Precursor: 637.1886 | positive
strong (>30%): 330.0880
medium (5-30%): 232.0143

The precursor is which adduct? [2M+Na]+
What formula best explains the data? C14H17N3O3S
Determine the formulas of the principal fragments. 330.0880 C14H17N3NaO3S+
Assigned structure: Cn1cc(-c2nc(C(=O)OCC3CCCOC3)cs2)cn1
Identify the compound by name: (oxan-3-yl)methyl 2-(1-methyl-1H-pyrazol-4-yl)-1,3-thiazole-4-carboxylate
Instrument: Bruker timsTOF Pro 2
Which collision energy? 60 eV
Collision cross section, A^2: 244.8
